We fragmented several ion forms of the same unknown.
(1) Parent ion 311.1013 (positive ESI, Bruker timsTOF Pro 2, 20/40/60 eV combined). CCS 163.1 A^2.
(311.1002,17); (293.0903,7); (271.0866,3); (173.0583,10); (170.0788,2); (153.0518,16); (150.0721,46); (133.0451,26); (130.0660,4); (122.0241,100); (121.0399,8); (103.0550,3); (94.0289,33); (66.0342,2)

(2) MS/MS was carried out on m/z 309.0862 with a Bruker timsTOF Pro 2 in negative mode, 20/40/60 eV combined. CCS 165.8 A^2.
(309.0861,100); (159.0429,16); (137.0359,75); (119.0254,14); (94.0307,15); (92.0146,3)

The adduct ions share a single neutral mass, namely 310.0940 from 311.1013 as [M+H]+; 310.0935 from 309.0862 as [M-H]-.
1. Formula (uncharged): C15H13F3N2O2
2. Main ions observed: from the [M+H]+ precursor, 173.0583 C9H8F3+, 133.0451 C9H6F+, 122.0241 C6H4NO2+, 121.0399 C6H5N2O+, 94.0289 C5H4NO+
3. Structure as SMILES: O=C(NCCc1ccccc1C(F)(F)F)c1cccnc1O
